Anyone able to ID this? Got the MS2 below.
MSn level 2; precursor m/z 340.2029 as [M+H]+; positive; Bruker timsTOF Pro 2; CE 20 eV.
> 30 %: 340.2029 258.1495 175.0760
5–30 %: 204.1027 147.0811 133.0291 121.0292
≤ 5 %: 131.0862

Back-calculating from [M+H]+, 340.2029 - 1.0073 yields a neutral mass of 339.1956 Da.
Considering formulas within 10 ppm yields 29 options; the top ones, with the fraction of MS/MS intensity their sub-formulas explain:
C15H28F3N3S +0.1 ppm, 82%
C13H25N9S +0.8 ppm, 94%
C10H26FN9OS -2.6 ppm, 93%
C20H25N3O2 +2.8 ppm, 100%
C15H26ClN7 +5.3 ppm, 89%
Going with C20H25N3O2 here - most fragments fit it, +2.8 ppm off, RDBE 10.
Fragment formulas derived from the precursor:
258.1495 C16H20NO2+, loss of C4H6N2
204.1027 C12H14NO2+, loss of C8H12N2
175.0760 C11H11O2+, loss of C9H15N3
147.0811 C10H11O+, loss of C10H15N3O
133.0291 C8H5O2+, loss of C12H21N3
121.0292 C7H5O2+, loss of C13H21N3
Name: 1-[2-(cyclopropylmethoxy)benzoyl]-3-(2-methyl-1H-imidazol-1-yl)piperidine; Formula: C20H25N3O2; SMILES: Cc1nccn1C1CCCN(C(=O)c2ccccc2OCC2CC2)C1
